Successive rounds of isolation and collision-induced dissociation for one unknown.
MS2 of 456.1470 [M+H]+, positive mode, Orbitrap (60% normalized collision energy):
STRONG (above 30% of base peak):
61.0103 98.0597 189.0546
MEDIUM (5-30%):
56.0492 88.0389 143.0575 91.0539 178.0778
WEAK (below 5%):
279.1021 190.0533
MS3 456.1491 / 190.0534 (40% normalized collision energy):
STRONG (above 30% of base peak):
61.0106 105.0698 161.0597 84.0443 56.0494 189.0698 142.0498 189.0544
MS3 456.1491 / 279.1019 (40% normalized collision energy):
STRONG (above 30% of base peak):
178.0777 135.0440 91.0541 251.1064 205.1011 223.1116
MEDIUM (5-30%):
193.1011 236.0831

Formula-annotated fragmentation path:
C24H26NO6S+, minus C17H14O3 gives C7H12NO3S+
C24H26NO6S+, minus C6H11NO3S gives C18H15O3+
Formula: C24H25NO6S
Name: EiM07-17099
Smiles: CSCCC(NC(=O)COc1ccc2c(C)c(Cc3ccccc3)c(=O)oc2c1)C(=O)O
